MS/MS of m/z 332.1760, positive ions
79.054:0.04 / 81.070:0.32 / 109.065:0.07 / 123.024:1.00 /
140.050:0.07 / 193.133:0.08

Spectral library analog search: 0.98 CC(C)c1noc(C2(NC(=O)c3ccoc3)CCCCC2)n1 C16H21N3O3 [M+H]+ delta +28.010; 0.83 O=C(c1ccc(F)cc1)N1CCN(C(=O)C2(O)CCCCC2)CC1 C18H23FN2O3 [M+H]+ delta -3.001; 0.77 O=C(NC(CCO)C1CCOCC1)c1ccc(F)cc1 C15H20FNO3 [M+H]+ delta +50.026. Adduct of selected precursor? [M+H]+. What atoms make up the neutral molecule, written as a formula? C18H22FN3O2. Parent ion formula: C18H23FN3O2+. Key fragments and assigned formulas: 193.133 C11H17N2O+; 140.050 C7H7FNO+; 123.024 C7H4FO+; 109.065 C7H9O+; 81.070 C6H9+. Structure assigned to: 2-FLUORO-N-{1-[3-(PROPAN-2-YL)-1,2,4-OXADIAZOL-5-YL]CYCLOHEXYL}BENZAMIDE. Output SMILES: CC(C)c1noc(C2(NC(=O)c3ccccc3F)CCCCC2)n1. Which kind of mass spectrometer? Orbitrap ID-X. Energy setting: NCE 60.
